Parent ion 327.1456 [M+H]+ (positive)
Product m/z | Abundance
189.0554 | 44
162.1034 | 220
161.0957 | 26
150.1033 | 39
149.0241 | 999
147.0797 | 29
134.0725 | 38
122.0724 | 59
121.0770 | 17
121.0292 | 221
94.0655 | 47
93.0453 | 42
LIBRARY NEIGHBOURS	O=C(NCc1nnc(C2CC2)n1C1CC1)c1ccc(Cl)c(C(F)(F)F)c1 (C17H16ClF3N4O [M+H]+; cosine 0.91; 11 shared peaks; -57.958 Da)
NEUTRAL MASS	326.1379
FORMULA	C17H18N4O3
RDBE	11
GROUPS	carboxylic acid, amide, benzene ring
SMILES	O=C(O)c1cccc(C(=O)NCc2nnc(C3CC3)n2C2CC2)c1
INSTRUMENT	Bruker timsTOF Pro 2
COLLISION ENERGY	40 eV
CCS	183.6
